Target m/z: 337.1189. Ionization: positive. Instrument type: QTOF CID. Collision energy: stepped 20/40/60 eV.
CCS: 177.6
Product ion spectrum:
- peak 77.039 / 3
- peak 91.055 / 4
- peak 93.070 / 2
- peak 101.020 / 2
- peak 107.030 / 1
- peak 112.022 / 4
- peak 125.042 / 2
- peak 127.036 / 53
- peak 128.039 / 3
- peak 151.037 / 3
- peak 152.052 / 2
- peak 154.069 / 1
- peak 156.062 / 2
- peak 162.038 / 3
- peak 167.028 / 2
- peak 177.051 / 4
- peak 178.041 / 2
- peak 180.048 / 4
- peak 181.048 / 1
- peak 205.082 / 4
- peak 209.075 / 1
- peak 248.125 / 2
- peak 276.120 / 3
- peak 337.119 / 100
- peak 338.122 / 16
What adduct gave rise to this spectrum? [M+H]+
Calculate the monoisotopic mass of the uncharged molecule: 336.1108
Give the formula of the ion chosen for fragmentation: C17H19F2N2OS+
What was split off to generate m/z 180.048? C8H9F2N
Are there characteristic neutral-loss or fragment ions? 91.055 = benzyl/tropylium; 77.039 = phenyl
Neutral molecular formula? C17H18F2N2OS
IHD? 9
Detected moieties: amide, benzene ring, thiazole, aryl fluoride
Elucidated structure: C1CCC(c2ncsc2C(=O)N(C)Cc2ccc(F)c(F)c2)C1
